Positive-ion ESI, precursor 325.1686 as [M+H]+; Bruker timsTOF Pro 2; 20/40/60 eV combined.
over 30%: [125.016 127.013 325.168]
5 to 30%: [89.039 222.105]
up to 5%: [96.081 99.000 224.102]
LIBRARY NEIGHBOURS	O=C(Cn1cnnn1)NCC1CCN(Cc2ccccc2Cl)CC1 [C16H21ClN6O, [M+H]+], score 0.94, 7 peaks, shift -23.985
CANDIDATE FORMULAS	C17H25ClN2O2 (+2.7 ppm), C20H21FN2O (-7.6 ppm), C14H29ClN2O2S (-7.7 ppm); 34 CHNOPSFCl formulas within 10 ppm
FORMULA	C17H25ClN2O2
FRAGMENTS	222.105 C13H17ClN+; 125.016 C7H6Cl+; 96.081 C6H10N+; 89.039 C7H5+
SMILES	CCOCC(=O)NCC1CCN(Cc2ccccc2Cl)CC1
NAME	N-({1-[(2-chlorophenyl)methyl]piperidin-4-yl}methyl)-2-ethoxyacetamide
